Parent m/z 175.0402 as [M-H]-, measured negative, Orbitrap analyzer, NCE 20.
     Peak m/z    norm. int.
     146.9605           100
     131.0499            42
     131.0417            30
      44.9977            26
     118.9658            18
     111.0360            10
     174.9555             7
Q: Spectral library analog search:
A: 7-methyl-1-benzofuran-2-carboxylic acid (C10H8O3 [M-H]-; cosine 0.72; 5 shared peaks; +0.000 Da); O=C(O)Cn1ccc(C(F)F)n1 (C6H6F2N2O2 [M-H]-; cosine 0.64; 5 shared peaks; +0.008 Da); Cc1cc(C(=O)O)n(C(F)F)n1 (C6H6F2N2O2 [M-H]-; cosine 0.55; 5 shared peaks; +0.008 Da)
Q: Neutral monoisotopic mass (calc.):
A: 176.0473
Q: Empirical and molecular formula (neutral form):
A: C10H8O3
